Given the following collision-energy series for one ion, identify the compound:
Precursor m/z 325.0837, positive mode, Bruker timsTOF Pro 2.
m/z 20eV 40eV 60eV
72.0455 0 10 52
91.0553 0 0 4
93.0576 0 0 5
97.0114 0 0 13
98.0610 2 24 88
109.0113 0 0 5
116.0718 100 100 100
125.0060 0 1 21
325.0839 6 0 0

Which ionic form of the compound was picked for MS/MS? [M+H]+
Identify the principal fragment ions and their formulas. 125.0060 C6H5OS+; 116.0718 C5H10NO2+; 98.0610 C5H8NO+; 72.0455 C3H6NO+
Molecular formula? C12H15F3N2O3S
Annotation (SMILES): S(=O)(=NCCNC(=O)C(C)O)(c1ccccc1)C(F)(F)F
Putative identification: 2-hydroxy-N-(2-{[oxo(phenyl)(trifluoromethyl)-lambda6-sulfanylidene]amino}ethyl)propanamide
